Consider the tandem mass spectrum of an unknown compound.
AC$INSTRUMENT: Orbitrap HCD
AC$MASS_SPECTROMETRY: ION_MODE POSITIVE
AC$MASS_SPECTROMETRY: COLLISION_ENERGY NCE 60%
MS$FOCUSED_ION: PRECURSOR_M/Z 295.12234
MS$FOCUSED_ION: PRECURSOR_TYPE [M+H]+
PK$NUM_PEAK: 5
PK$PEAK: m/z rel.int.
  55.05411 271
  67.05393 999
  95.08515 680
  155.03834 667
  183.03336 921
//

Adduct [M+H]+ -> M = 295.12234 - 1.0073 = 294.1151 Da
formula_candidates=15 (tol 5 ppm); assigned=C13H18N4O2S; error=+0.1 ppm; rdbe=7
So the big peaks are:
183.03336 C6H7N4OS+, loss of C7H12O
155.03834 C5H7N4S+, loss of C8H12O2
95.08515 C7H11+, loss of C6H8N4O2S
67.05393 C5H7+, loss of C8H12N4O2S
55.05411 C4H7+, loss of C9H12N4O2S
Identified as CC1CC(Nc2ncc3c(n2)SCC(=O)N3)CCC1O (molecular formula C13H18N4O2S).
